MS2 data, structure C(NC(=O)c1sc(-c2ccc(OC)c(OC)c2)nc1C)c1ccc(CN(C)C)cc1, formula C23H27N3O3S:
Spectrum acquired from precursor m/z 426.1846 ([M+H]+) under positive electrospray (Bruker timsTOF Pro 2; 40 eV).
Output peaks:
| m/z | rel. int. | ion |
|---|---|---|
| 262.0540 | 100 | C13H12NO3S+ |
| 236.0747 | 33 | C12H14NO2S+ |
| 234.0589 | 16 | C12H12NO2S+ |
| 264.0517 | 7 |  |
| 221.0506 | 4 | C11H11NO2S+ |
| 163.0632 | 3 |  |
| 238.0728 | 2 |  |
| 220.0418 | 2 | C11H10NO2S+ |
Collision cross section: 201.2
